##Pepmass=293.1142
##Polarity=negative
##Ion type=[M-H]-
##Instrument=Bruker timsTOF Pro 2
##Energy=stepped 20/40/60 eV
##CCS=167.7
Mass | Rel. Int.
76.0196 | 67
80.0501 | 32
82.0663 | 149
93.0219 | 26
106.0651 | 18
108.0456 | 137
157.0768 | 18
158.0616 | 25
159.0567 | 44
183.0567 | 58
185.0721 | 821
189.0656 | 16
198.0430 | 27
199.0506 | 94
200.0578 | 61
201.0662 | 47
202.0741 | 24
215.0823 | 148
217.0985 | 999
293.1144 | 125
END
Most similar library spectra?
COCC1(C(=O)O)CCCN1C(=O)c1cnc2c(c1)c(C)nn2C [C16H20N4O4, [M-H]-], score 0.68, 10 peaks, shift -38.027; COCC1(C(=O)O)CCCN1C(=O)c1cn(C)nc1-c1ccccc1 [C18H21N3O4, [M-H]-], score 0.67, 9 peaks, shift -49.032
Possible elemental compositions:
C14H18N2O5 (-0.3 ppm), C10H14F4N6 (-0.4 ppm), C17H23ClS (+2.0 ppm), C18H18N2S (+8.2 ppm), C12H15FN6O2 (-8.8 ppm); 32 CHNOPSFCl formulas within 10 ppm
State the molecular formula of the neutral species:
C14H18N2O5
Annotated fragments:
217.0985 C12H13N2O2-, 185.0721 C11H9N2O-, 82.0663 C5H8N-
Calc. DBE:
7
Molecular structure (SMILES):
COCC1(C(=O)O)CCCN1C(=O)c1ccc(OC)nc1
